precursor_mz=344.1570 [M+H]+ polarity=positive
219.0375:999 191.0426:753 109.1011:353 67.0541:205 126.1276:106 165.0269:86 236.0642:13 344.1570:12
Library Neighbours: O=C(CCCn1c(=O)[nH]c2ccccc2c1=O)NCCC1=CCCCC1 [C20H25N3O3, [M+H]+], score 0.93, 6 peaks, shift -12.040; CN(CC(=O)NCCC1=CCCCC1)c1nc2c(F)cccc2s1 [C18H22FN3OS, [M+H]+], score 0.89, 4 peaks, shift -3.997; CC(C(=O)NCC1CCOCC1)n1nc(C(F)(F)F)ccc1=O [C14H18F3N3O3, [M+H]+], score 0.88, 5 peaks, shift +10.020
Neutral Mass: 343.1508
Candidate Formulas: C13H27ClFN3O2S (+0.2 ppm), C16H20F3N3O2 (-3.0 ppm), C12H16F3N9 (+4.8 ppm); 25 CHNOPSFCl formulas within 5 ppm
Formula: C16H20F3N3O2
Smiles: CC(C(=O)NCCC1=CCCCC1)n1nc(C(F)(F)F)ccc1=O
Instrument: Orbitrap ID-X
Collision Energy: NCE 30%
